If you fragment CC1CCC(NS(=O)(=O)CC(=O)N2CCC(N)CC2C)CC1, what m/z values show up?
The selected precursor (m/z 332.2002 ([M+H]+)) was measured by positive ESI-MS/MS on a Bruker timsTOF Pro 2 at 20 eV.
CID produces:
98.0973[73] C6H12N+
114.1283[103] C7H16N+
139.1238[31] C8H15N2+
201.0700[128] C8H13N2O2S+
202.0554[110] C8H12NO3S+
219.0804[803] C8H15N2O3S+
236.1070[265] C8H18N3O3S+
315.1737[29] C15H27N2O3S+
332.2009[999] C15H30N3O3S+
Collision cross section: 183.1
